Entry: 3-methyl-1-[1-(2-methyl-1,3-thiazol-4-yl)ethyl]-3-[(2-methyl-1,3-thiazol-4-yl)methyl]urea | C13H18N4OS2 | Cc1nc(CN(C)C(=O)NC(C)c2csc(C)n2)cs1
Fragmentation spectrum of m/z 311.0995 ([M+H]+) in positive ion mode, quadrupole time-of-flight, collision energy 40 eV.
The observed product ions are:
+++ (over 30%) | 126.038 [C6H8NS+] 112.022 [C5H6NS+]
++ (5 to 30%) | 143.064 [C6H11N2S+] 85.012 70.996
